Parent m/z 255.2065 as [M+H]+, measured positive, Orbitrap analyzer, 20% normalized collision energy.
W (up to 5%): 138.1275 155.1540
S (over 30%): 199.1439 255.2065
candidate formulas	C14H26N2O2 (-0.8 ppm)
formula	C14H26N2O2
fragments	199.1439 C10H19N2O2+; 155.1540 C9H19N2+
neutral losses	C4H8 (butene) to 199.1439; C5H8O2 (a Boc group, as isobutene + CO2) to 155.1540
smiles	CC(C)(C)OC(=O)N1CCC2(CCNCC2)CC1
